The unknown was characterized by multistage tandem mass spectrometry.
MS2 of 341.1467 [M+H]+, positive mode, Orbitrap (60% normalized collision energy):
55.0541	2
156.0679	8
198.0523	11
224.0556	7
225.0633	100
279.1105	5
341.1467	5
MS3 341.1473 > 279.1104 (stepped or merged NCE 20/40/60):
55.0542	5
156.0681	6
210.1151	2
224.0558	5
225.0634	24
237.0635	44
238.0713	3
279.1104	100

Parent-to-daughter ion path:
C17H20F3N2O2+ -(C2H6O2)-> C15H14F3N2+
Formula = C17H19F3N2O2
Smiles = c1(C(F)(F)F)ccc2c(N3CCC(OCCO)CC3)ccnc2c1
